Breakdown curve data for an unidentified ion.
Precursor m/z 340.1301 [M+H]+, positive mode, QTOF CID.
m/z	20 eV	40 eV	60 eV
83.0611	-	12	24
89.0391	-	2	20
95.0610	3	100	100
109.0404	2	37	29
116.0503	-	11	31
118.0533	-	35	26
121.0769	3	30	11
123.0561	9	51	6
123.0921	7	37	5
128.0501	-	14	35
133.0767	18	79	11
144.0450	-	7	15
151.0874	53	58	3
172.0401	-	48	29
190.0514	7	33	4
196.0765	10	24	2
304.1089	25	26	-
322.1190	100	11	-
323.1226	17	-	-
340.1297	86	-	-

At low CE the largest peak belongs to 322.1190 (C18H16N3O3+); by high CE, 95.0610 (C5H7N2+) is largest.
- Formula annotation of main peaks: 322.1190 C18H16N3O3+; 304.1089 C18H14N3O2+; 196.0765 C13H10NO+; 190.0514 C10H8NO3+; 172.0401 C10H6NO2+; 151.0874 C8H11N2O+; 144.0450 C9H6NO+; 133.0767 C8H9N2+
- Which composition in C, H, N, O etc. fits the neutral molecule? C18H17N3O4
- Write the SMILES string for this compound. Cn1nccc1C1OCCC1NC(=O)c1coc(=O)c2ccccc12
- Library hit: N-[(2S,3S)-2-(1-methyl-1H-pyrazol-5-yl)oxolan-3-yl]-1-oxo-1H-isochromene-4-carboxamide
